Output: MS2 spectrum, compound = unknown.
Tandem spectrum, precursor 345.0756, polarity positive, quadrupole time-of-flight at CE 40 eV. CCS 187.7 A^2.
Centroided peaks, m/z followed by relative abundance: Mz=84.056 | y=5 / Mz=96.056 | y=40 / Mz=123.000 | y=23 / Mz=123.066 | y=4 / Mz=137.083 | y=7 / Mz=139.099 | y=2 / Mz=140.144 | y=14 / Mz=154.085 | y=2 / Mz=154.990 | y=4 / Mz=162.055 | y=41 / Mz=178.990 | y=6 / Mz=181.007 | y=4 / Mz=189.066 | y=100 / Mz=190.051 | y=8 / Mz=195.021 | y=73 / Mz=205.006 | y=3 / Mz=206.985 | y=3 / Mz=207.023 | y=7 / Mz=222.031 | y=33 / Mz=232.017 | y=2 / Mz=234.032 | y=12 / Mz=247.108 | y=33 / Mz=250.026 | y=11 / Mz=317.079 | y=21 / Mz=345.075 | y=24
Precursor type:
[M+H]+
Molecular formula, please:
C16H13ClN4O3
Structure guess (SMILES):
Cc1nnc2n1CCN(C(=O)c1cc(=O)c3cc(Cl)ccc3o1)C2
